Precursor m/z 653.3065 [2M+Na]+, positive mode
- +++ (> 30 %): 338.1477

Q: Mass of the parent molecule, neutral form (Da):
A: 315.1583
Q: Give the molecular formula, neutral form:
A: C17H21N3O3
Q: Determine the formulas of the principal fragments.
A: 338.1477 C17H21N3NaO3+
Q: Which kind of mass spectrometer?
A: Bruker timsTOF Pro 2
Q: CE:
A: 20/40/60 eV combined
Q: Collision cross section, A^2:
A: 255.4
